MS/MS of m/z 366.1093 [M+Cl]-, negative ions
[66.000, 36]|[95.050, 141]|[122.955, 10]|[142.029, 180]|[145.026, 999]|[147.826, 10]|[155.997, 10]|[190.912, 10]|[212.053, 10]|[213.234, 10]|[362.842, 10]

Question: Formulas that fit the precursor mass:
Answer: C16H20F3NO3 (+1.1 ppm), C14H22F5NS (+1.8 ppm), C12H27FNO4PS (+5.0 ppm), C9H26ClN7S2 (+5.8 ppm); 49 CHNOPSFCl formulas within 10 ppm
Question: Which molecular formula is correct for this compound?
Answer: C16H20F3NO3
Question: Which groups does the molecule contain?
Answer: amide, alcohol, benzene ring, trifluoromethyl
Question: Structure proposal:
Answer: O=C(NC(CO)c1ccccc1C(F)(F)F)C1(O)CCCCC1
Question: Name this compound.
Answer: 1-hydroxy-N-{2-hydroxy-1-[2-(trifluoromethyl)phenyl]ethyl}cyclohexane-1-carboxamide
Question: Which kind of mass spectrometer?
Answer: Bruker timsTOF Pro 2
Question: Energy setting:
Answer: 60 eV
Question: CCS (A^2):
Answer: 179.3
